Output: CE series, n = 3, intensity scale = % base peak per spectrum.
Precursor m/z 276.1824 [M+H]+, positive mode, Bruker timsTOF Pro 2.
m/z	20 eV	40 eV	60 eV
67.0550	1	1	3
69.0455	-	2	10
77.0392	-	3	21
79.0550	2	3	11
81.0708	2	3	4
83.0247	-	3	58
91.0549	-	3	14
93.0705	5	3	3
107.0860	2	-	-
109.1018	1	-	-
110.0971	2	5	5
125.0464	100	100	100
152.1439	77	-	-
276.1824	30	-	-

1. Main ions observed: 152.1439 C10H18N+; 125.0464 C4H5N4O+; 91.0549 C7H7+; 79.0550 C6H7+; 77.0392 C6H5+
2. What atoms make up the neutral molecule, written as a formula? C14H21N5O
3. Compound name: rac-(2R,4S)-2,4-dicyclopropyl-N-(1-methyl-1H-1,2,3-triazol-5-yl)pyrrolidine-1-carboxamide
4. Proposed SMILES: Cn1nncc1NC(=O)N1CC(C2CC2)CC1C1CC1
